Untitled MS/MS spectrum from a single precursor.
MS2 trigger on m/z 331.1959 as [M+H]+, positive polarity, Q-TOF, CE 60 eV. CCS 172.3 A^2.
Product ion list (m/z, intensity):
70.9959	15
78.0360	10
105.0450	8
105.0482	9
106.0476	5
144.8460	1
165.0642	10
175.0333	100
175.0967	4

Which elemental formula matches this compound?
C18H26N4S
SMILES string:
CC1(C)CC(NCc2csc(-c3ccccn3)n2)CC(C)(C)N1
